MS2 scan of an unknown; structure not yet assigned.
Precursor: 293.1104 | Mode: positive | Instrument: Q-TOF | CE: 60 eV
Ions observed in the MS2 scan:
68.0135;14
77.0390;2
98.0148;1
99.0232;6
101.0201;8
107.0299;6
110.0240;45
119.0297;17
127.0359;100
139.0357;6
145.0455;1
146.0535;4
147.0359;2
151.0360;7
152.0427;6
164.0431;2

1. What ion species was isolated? [M+H]+
2. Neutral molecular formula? C15H14F2N2O2
3. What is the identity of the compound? N-{[1-(2,4-difluorophenyl)cyclopropyl]methyl}-5-methyl-1,3-oxazole-4-carboxamide
4. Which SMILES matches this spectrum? Cc1ocnc1C(=O)NCC1(c2ccc(F)cc2F)CC1
